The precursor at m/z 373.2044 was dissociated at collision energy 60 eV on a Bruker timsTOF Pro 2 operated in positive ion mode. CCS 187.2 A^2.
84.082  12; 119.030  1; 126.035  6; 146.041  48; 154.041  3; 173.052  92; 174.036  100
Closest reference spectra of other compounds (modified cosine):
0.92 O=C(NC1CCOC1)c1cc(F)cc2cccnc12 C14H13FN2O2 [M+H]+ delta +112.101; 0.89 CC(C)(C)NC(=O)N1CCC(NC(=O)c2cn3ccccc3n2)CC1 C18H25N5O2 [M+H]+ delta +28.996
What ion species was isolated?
[M+H]+
neutral_monoisotopic_mass:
372.1962
Suggest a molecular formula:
C20H25FN4O2
What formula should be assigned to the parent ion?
C20H26FN4O2+
Can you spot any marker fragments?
84.082 = tetrahydropyridinium (piperidine type)
What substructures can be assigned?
amide, urea, benzene ring, pyridine, piperidine, aryl fluoride
Assigned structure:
c1(F)cc(C(=O)NC2CCN(C(=O)NC(C)(C)C)CC2)c2ncccc2c1
Which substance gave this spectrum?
N-[1-(tert-butylcarbamoyl)piperidin-4-yl]-6-fluoroquinoline-8-carboxamide
